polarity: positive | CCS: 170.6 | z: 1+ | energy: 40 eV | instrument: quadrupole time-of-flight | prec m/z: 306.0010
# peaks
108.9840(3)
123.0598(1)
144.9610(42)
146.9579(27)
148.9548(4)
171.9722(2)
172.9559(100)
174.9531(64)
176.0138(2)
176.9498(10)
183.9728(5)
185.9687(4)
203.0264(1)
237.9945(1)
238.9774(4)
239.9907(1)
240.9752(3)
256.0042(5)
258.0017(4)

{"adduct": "[M+H]+", "formula": "C11H7Cl2F2N3O", "smiles": "Clc1cc(Cl)cc(C(=O)Nc2cnn(C(F)F)c2)c1"}
